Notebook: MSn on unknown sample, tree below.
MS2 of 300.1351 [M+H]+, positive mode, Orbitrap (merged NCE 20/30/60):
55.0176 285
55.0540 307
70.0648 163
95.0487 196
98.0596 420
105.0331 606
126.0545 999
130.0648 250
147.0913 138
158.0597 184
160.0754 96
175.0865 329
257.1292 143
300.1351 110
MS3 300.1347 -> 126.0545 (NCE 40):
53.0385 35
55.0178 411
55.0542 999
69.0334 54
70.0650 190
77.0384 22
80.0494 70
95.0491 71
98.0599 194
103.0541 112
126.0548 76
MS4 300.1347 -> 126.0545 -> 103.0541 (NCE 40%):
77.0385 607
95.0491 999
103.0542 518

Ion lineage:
C16H18N3O3+ -(C10H10N2O)-> C6H8NO2+
Formula	C16H17N3O3
Smiles	Cc1noc(-c2ccccc2)c1NC(=O)C1CCNC(=O)C1
